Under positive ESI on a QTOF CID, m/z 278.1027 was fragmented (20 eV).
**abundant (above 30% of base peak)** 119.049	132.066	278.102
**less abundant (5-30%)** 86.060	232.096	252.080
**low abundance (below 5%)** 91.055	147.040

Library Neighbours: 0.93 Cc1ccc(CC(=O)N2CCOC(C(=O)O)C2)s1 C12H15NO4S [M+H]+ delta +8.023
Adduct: [M+H]+
Neutral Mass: 277.0950
Candidate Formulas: C6H17ClFN5O4 (+0.4 ppm), C10H11F4N5 (+1.3 ppm), C14H15NO5 (+1.4 ppm), C12H17F2NO2S (+2.2 ppm), C7H12F5N5O (-2.8 ppm); 21 CHNOPSFCl formulas within 10 ppm
Formula: C14H15NO5
Fragments: 232.096 C13H14NO3+; 132.066 C5H10NO3+; 119.049 C8H7O+
Diagnostic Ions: 91.055 = benzyl/tropylium
Smiles: O=C(O)C1CN(C(=O)C2COc3ccccc32)CCO1
